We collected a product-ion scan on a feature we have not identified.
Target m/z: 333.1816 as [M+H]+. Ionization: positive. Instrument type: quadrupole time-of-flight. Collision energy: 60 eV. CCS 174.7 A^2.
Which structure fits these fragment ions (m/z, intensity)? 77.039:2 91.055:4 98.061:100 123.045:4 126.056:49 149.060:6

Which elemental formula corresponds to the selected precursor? C18H25N2O4+
Fragment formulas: 149.060 C9H9O2+, 126.056 C6H8NO2+, 98.061 C5H8NO+
Label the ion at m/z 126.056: C6H8NO2+
Proposed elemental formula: C18H24N2O4
Total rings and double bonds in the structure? 8
Structure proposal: CN1CC(C(=O)NCCOc2cccc3c2OC(C)(C)C3)CC1=O
